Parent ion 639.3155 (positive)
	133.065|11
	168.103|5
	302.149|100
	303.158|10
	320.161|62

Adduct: [2M+H]+
Neutral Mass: 319.1532
Formula: C16H21N3O4
Smiles: OCc1cccc(OCc2cn(CC3(O)CCCOC3)nn2)c1
Instrument: Bruker timsTOF Pro 2
Collision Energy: 40 eV
Ccs: 242.6
